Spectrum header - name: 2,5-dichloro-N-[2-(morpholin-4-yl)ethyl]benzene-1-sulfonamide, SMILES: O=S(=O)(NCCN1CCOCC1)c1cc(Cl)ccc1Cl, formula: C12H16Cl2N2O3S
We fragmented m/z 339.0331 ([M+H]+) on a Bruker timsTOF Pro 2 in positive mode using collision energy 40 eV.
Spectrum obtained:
# s, > 30 %
114.0920
# m, 5–30 %
70.0656 100.0759 144.9615 172.9674 208.9235
